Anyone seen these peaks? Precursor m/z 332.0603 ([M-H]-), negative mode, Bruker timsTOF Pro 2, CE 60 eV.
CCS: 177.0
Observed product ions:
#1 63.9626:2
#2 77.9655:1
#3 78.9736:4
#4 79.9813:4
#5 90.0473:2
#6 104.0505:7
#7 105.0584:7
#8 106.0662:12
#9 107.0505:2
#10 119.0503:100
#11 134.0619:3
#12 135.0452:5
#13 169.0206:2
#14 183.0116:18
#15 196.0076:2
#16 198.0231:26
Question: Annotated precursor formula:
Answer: C16H14NO5S-
Question: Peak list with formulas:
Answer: 198.0231 C8H8NO3S-; 183.0116 C8H7O3S-; 119.0503 C8H7O-; 106.0662 C7H8N-; 105.0584 C7H7N-
Question: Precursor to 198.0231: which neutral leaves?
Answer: C8H6O2
Question: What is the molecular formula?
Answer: C16H15NO5S
Question: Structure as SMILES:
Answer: Cc1c(NS(=O)(=O)c2ccc3c(c2)COC3)cccc1C(=O)O
